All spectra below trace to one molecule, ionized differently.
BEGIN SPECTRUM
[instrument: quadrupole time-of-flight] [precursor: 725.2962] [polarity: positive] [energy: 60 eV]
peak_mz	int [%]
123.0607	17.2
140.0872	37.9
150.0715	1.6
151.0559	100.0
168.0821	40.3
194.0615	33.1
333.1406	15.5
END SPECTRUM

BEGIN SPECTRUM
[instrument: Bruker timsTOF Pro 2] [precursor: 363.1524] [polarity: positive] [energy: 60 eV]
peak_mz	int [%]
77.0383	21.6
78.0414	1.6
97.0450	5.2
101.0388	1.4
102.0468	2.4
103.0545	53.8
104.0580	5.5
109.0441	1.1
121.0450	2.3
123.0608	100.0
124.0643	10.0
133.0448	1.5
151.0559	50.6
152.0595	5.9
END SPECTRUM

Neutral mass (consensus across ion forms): 362.1445 from 725.2962 as [2M+H]+; 362.1451 from 363.1524 as [M+H]+
Determine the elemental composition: C19H20F2N2O3
Which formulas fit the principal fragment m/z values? from the [M+H]+ precursor, 151.0559 C9H8FO+; 123.0608 C8H8F+; 103.0545 C8H7+; 97.0450 C6H6F+; 77.0383 C6H5+
Name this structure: 3-[2-(6-fluoro-2,4-dihydro-1,3-benzodioxin-8-yl)ethyl]-1-[2-(2-fluorophenyl)ethyl]urea
Inferred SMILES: C(Cc1cc(F)cc2c1OCOC2)NC(=O)NCCc1ccccc1F
